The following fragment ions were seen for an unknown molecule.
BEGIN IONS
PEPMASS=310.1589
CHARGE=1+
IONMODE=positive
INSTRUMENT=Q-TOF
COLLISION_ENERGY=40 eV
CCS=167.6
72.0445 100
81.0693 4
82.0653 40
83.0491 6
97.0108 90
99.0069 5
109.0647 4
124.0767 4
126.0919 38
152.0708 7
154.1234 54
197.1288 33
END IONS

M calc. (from [M+H]+): 310.1589 - 1.0073 = 309.1516 Da
Neutral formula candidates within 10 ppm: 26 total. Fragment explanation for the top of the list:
C8H23N9S2 -0.5 ppm, 100%
C15H23N3O2S +1.7 ppm, 100%
C10H18F3N7O -2.8 ppm, 100%
Fragment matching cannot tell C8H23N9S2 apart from C15H23N3O2S; the correct formula is C15H23N3O2S (+1.7 ppm, RDBE 6).
Main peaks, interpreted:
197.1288 C10H17N2O2+, loss of C5H7NS
154.1234 C9H16NO+, loss of C6H8N2OS
152.0708 C8H10NO2+, loss of C7H14N2S
126.0919 C7H12NO+, loss of C8H12N2OS
97.0108 C5H5S+, loss of C10H19N3O2
82.0653 C5H8N+, loss of C10H16N2O2S
72.0445 C3H6NO+, loss of C12H18N2OS
Solution: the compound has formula C15H23N3O2S and SMILES CN(C)C(=O)CC1CCN(C(=O)NCc2ccsc2)CC1.
